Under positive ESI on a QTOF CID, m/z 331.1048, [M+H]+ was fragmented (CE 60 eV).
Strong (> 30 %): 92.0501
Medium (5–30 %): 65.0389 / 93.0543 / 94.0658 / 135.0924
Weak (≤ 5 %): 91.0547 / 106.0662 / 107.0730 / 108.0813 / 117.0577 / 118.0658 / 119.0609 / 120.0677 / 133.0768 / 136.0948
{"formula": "C16H18N4S2", "name": "N,N-dimethyl-3-[({[2-(thiophen-2-yl)-1,3-thiazol-4-yl]methyl}amino)methyl]pyridin-2-amine", "smiles": "CN(C)c1ncccc1CNCc1csc(-c2cccs2)n1"}
